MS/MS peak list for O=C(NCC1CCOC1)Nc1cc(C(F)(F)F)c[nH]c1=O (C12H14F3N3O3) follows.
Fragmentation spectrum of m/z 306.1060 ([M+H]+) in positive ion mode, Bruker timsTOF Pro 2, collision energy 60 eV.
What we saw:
strong (>30%): 141.0266
medium (5-30%): 179.0436 [C6H6F3N2O+] 161.0329 [C6H4F3N2+] 159.0167 [C6H2F3N2+] 149.0328 [C5H4F3N2+] 114.0153 [C5H2F2N+]
weak (<5%): 205.0229 [C7H4F3N2O2+] 129.0264 [C5H3F2N2+] 102.0146
